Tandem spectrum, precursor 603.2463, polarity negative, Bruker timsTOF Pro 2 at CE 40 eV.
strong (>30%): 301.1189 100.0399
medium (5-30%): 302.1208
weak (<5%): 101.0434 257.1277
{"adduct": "[2M-H]-", "neutral_mass": "302.1267", "formula": "C16H18N2O4", "rdbe": "9", "name": "1-{2-[4-(2-oxopyrrolidin-1-yl)phenyl]acetamido}cyclopropane-1-carboxylic acid", "smiles": "O=C(Cc1ccc(N2CCCC2=O)cc1)NC1(C(=O)O)CC1"}
